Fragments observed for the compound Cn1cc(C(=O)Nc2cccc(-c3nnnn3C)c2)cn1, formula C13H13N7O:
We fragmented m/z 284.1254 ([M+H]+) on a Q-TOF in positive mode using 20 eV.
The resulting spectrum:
HIGH:
109.040 [C5H5N2O+], 227.094, 241.109
MID:
83.061 [C4H7N2+], 256.120, 284.126 [C13H14N7O+]
LOW:
149.071, 174.067
